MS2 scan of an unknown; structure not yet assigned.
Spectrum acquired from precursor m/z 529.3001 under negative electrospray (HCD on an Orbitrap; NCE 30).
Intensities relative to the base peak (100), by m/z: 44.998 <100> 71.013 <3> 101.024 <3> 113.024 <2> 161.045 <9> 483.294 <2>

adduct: [M+HCOO]-
neutral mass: 484.3036
fragments: 161.045 C6H9O5-, 44.998 CHO2-
formula: C26H44O8
rdbe: 5
np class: Terpenoids > Diterpenoids > Pimarane and Isopimarane diterpenoids
groups: alcohol, glycoside
smiles: CC1(C(O)CO)C=C2CCC3C(C)(C)C(OC4OC(CO)C(O)C(O)C4O)CCC3(C)C2CC1
name: Darutoside
